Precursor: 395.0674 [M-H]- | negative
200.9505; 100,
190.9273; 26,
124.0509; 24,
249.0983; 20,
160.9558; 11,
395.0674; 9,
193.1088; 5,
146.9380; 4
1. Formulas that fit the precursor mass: C13H10F2N8O5 (+1.1 ppm), C18H13ClN6O3 (+2.3 ppm), C17H18Cl2N4O3 (-2.3 ppm), C20H19ClF2O2S (-3.9 ppm), C13H14Cl2N10O (+4.5 ppm); 114 CHNOPSFCl formulas within 5 ppm
2. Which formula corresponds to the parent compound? C17H18Cl2N4O3
3. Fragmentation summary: 249.0983 C11H13N4O3-, 200.9505 C8H3Cl2O2-, 193.1088 C9H13N4O-, 160.9558 C6H3Cl2O-, 124.0509 C5H6N3O-
4. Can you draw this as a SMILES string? CC(=O)Nc1cnn(C2CCN(C(=O)COc3ccc(Cl)cc3Cl)C2)c1
5. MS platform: Orbitrap ID-X
6. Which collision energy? NCE 20
